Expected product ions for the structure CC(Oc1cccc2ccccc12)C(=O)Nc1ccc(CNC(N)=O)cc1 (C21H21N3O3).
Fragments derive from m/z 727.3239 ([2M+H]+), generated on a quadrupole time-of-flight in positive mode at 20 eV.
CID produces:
364.1653 100
292.1347 34
304.1355 32
727.3240 14
199.0753 6
347.1381 5
CCS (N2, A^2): 259.4
